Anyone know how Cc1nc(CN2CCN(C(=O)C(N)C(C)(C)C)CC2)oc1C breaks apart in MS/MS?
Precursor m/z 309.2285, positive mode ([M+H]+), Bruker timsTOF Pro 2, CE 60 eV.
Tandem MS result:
69.0707=7,70.0659=14,
71.0737=5,82.0659=3,
83.0607=3,84.0691=11,
86.0973=70,87.0944=17,
98.0608=3,99.0924=100,
110.0610=82
